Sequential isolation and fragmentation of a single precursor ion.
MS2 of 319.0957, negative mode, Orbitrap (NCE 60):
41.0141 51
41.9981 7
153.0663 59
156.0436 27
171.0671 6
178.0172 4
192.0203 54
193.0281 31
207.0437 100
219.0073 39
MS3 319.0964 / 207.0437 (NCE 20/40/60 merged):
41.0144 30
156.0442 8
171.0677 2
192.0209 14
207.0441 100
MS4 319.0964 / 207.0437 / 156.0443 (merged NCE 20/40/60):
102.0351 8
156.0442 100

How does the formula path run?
C15H16ClN4O2-, minus C6H8O2 gives C9H8ClN4-, minus CH4Cl gives C8H4N4-
adduct	[M-H]-
formula	C15H17ClN4O2
smiles	Cn1nc(-c2ccccc2Cl)nc1NC(=O)C1CCOCC1
